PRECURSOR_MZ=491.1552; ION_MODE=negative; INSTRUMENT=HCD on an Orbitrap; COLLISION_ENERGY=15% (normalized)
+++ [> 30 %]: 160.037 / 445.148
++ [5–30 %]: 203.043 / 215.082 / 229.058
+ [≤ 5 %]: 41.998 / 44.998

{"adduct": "[M+HCOO]-", "neutral_mass": "446.1566", "formula": "C22H21F3N4O3", "neutral_losses": "CH2O2 (formic acid from the adduct) to 445.148", "diagnostic_ions": "41.998 = cyanate", "groups": "urea; benzene ring; trifluoromethyl", "smiles": "CCOc1ccc(-c2ccc(=O)n(CCNC(=O)Nc3ccc(C(F)(F)F)cc3)n2)cc1"}
